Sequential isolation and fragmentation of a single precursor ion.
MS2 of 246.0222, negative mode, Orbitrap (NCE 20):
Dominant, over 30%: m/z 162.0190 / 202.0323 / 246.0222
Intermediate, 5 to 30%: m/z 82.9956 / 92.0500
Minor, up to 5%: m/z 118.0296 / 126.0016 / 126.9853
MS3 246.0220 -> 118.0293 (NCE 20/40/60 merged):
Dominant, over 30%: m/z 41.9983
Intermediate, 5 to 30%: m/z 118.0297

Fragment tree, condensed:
C12H8NO3S- -(C5H4O2S)-> C7H4NO-
{"adduct": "[M-H]-", "formula": "C12H9NO3S", "smiles": "O=C(O)c1cccc(NC(=O)c2cccs2)c1"}
